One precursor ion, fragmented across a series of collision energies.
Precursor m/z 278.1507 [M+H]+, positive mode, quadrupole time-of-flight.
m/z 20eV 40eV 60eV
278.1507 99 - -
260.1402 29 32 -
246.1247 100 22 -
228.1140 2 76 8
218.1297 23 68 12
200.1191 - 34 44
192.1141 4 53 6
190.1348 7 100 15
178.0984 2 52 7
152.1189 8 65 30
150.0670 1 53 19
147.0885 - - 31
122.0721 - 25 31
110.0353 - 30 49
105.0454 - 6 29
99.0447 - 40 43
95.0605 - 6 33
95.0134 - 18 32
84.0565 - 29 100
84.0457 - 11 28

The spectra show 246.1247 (C13H16N3O2+) as the strongest signal at low energy, with 84.0565 (C3H6N3+) taking its place at high energy.
Fragments: 260.1402 C14H18N3O2+; 246.1247 C13H16N3O2+; 228.1140 C13H14N3O+; 218.1297 C12H16N3O+; 200.1191 C12H14N3+; 192.1141 C10H14N3O+; 190.1348 C11H16N3+; 178.0984 C9H12N3O+
Formula: C14H19N3O3
Smiles: COC(=O)C1CC1C(=O)Nc1cc(C2CCCC2)[nH]n1
